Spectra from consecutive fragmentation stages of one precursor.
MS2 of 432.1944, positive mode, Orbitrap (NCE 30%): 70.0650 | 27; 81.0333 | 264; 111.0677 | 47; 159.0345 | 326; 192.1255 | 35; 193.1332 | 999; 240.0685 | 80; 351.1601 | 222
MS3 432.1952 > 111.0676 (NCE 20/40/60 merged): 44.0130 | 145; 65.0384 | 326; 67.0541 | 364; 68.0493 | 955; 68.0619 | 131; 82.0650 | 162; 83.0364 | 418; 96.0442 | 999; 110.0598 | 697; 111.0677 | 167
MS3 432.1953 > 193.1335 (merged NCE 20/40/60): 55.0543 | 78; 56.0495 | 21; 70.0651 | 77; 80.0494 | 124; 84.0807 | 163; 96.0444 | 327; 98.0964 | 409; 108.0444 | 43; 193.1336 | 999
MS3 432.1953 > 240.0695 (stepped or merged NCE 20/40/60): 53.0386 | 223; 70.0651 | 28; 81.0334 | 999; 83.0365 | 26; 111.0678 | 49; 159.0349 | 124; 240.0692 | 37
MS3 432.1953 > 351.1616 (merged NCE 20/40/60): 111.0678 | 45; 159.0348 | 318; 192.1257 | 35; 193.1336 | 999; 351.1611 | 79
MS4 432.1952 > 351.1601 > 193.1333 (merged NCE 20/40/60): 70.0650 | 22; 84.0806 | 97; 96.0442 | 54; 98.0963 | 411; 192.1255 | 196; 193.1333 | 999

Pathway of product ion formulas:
C22H30N3O4S+ -(C16H21N2O3S)-> C6H9NO+
C22H30N3O4S+ -(C11H13NO3S)-> C11H17N2O+
C22H30N3O4S+ -(C11H16N2O)-> C11H14NO3S+
1. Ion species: [M+H]+
2. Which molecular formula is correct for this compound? C22H29N3O4S
3. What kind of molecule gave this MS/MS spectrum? Organooxygen compounds / Ethers
4. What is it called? lafutidine
5. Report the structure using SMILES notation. O=C(C[S+]([O-])Cc1ccco1)NCC=CCOc1cc(CN2CCCCC2)ccn1
